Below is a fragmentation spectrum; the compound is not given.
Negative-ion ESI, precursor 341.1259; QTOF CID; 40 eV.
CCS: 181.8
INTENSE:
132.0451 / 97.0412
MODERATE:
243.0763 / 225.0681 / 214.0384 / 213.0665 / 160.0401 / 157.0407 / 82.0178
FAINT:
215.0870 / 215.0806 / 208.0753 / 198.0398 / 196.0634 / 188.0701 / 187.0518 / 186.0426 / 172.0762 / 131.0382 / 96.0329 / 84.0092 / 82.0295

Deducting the [M-H]- adduct from the precursor gives 341.1259 + 1.0073 = 342.1332 Da.
10 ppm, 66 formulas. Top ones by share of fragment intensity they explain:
C17H18N4O4 +1.1 ppm, 100%
C10H15FN10O3 +5.6 ppm, 99%
C15H15FN8O -6.2 ppm, 100%
Tied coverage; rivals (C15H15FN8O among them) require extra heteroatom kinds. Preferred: C17H18N4O4, +1.1 ppm, RDBE 11.
MS2 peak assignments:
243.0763 C13H11N2O3-, loss of C4H6N2O
214.0384 C11H6N2O3-, loss of C6H11N2O
160.0401 C9H6NO2-, loss of C8H11N3O2
132.0451 C8H6NO-, loss of C9H11N3O3
97.0412 C4H5N2O-, loss of C13H12N2O3
Cleavage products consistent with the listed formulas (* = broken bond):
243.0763 *C1COCC1NC(=O)c1ccc2nc(C)oc2c1
160.0401 *C(=O)c1ccc2nc(C)oc2c1
132.0451 *c1ccc2nc(C)oc2c1
97.0412 *Oc1cnn(C)c1
It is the C17H18N4O4 compound drawn as c1c(OC2COCC2NC(=O)c2ccc3nc(C)oc3c2)cnn1C.
Note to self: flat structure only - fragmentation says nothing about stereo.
